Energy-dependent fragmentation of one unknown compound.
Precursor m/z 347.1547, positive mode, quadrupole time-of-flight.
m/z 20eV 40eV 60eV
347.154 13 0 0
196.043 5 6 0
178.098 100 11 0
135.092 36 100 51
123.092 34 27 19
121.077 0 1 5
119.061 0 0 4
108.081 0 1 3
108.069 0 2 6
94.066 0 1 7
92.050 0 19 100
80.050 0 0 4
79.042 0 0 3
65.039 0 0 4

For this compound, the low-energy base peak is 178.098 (C9H12N3O+) and the high-energy base peak is 92.050 (C6H6N+).
1. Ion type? [M+H]+
2. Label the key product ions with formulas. 178.098 C9H12N3O+; 135.092 C8H11N2+; 123.092 C7H11N2+; 92.050 C6H6N+
3. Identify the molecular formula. C17H22N4O2S
4. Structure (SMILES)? CN(C)c1ncccc1CNC(=O)N1CCOC(c2ccsc2)C1
